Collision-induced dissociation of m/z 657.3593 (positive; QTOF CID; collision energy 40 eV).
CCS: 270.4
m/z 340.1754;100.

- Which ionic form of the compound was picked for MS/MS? [2M+Na]+
- Neutral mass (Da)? 317.1852
- Anyone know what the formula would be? C16H23N5O2
- Unsaturation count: 8
